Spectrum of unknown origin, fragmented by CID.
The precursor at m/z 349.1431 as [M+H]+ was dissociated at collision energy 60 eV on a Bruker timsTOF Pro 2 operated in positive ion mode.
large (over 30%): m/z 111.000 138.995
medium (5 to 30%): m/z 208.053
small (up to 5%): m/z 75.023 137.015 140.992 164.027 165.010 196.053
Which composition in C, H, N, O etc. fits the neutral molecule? C17H21ClN4O2
Connectivity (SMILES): c1(CC)nnc(CN2CCCN(C(=O)c3ccc(Cl)cc3)CC2)o1
